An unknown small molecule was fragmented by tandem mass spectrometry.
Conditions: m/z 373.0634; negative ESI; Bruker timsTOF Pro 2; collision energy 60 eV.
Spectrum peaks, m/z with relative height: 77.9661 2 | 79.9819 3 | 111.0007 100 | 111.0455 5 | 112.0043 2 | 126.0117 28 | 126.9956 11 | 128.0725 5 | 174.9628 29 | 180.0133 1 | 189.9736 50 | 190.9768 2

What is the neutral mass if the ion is [M-H]-? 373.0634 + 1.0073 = 374.0707 Da.
Formula: C15H19ClN2O5S, +1.0 ppm, RDBE 7 (one of 180 candidates at 10 ppm).
Working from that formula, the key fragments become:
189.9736 C6H5ClNO2S-, loss of C9H13NO3
174.9628 C6H4ClO2S-, loss of C9H14N2O3
128.0725 C6H10NO2-, loss of C9H8ClNO3S
111.0455 C6H7O2-, loss of C9H11ClN2O3S
111.0007 C6H4Cl-, loss of C9H14N2O5S
Output: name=2-[2-(4-chlorobenzenesulfonamido)propanamido]hex-5-enoic acid; formula=C15H19ClN2O5S; smiles=C=CCCC(NC(=O)C(C)NS(=O)(=O)c1ccc(Cl)cc1)C(=O)O
